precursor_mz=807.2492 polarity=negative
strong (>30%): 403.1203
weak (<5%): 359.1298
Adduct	[2M-H]-
Formula	C22H17FN4O3
Precursor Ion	C44H33F2N8O6-
Rdbe	16
Instrument	Bruker timsTOF Pro 2
Collision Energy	20 eV
Ccs	261.3
